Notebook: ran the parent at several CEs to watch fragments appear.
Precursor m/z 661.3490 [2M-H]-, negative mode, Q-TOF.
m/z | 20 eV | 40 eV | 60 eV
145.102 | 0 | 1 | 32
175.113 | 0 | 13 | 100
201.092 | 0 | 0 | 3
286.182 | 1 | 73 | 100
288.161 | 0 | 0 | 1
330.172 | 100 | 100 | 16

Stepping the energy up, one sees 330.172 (C19H24NO4-) lose its lead to 286.182 (C18H24NO2-).
1. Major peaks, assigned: 330.172 C19H24NO4-; 286.182 C18H24NO2-; 175.113 C12H15O-; 145.102 C11H13-
2. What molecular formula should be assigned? C19H25NO4
3. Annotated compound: 2-{1-[4-(2-methylphenyl)oxane-4-carbonyl]pyrrolidin-2-yl}acetic acid
4. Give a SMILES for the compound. Cc1ccccc1C1(C(=O)N2CCCC2CC(=O)O)CCOCC1
